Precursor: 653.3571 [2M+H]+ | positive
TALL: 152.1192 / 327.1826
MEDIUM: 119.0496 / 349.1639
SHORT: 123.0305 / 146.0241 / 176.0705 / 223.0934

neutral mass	326.1743
formula	C18H22N4O2
precursor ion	C36H45N8O4+
fragments	327.1826 C18H23N4O2+, 152.1192 C8H14N3+, 119.0496 C8H7O+
smiles	Cc1ccccc1C(=O)NCC(=O)N1CCCC(c2ccn[nH]2)C1
instrument	Bruker timsTOF Pro 2
collision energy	20/40/60 eV combined
ccs	236.9
